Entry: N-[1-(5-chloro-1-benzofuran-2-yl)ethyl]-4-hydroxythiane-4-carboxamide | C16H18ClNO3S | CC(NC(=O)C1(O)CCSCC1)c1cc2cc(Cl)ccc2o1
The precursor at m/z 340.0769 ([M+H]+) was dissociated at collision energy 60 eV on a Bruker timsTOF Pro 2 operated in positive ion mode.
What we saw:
179.026 29 C10H8ClO+
151.032 7 C9H8Cl+
144.057 55
125.017 2
117.038 3 C5H9OS+
116.062 100 C9H8+
115.055 81 C9H7+
83.050 3 C5H7O+
